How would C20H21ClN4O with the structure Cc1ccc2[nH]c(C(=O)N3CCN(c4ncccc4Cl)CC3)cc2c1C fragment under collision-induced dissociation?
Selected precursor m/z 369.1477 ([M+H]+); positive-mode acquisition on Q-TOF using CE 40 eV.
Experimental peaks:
117.0707 11
144.0817 17
155.0378 24
172.0766 100
181.0536 3
182.0492 7
198.0802 12
224.0598 6
Ion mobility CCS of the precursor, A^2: 188.7
